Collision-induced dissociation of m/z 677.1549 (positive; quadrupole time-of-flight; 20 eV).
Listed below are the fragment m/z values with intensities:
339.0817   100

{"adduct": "[2M+H]+", "formula": "C15H15FN2O4S"}
